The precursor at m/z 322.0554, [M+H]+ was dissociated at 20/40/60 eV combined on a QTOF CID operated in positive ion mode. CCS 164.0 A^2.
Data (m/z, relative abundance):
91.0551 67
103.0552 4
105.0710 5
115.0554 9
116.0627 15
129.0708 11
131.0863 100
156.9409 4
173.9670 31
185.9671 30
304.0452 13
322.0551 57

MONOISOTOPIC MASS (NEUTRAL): 321.0477
Which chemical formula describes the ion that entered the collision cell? C14H17BrN3O+
Peak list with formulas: 304.0452 C14H15BrN3+; 185.9671 C5H5BrN3+; 173.9670 C4H5BrN3+; 131.0863 C10H11+; 129.0708 C10H9+; 116.0627 C9H8+; 115.0554 C9H7+; 91.0551 C7H7+
Propose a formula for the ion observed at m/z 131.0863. C10H11+
Name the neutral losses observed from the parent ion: H2O (water) to 304.0452
Which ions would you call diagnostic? 91.0551 = benzyl/tropylium
Molecular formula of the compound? C14H16BrN3O
Ring/double-bond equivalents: 8
Which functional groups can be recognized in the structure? alcohol; benzene ring; pyrimidine; aryl bromide
Annotation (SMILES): OCCC(CNc1ncc(Br)cn1)c1ccccc1
